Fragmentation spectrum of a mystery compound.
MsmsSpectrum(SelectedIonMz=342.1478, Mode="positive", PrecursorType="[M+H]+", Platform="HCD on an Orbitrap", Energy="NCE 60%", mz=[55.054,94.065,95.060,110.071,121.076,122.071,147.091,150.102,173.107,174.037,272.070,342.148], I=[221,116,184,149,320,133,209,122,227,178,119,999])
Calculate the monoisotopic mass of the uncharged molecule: 341.1407. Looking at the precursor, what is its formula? C18H21ClN5+. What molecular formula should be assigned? C18H20ClN5. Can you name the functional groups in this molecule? aniline nitrogen, benzene ring, piperidine, pyrimidine, aryl chloride. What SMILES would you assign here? Cc1cc(N2CCC(C)CC2)n2nc(-c3ccc(Cl)cc3)nc2n1. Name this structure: 1-[2-(4-CHLOROPHENYL)-5-METHYL-[1,2,4]TRIAZOLO[1,5-A]PYRIMIDIN-7-YL]-4-METHYLPIPERIDINE.
